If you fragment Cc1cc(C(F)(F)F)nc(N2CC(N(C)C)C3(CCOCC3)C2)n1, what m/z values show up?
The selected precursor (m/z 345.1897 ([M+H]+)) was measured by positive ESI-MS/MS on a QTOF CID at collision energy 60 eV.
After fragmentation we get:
Mass, RelativeIntensity, assignment
116.031, 134, 
119.061, 163, C7H7N2+
143.042, 261, C6H5F2N2+
158.073, 242, 
161.033, 326, C6H4F3N2+
170.053, 205, 
184.088, 259, 
190.059, 720, C7H7F3N3+
204.075, 238, C8H9F3N3+
208.069, 210, 
227.073, 241, 
228.075, 509, C10H9F3N3+
234.084, 201, C12H10F2N3+
239.067, 296, 
240.075, 269, C11H9F3N3+
254.090, 1000, C12H11F3N3+
Collision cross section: 182.7
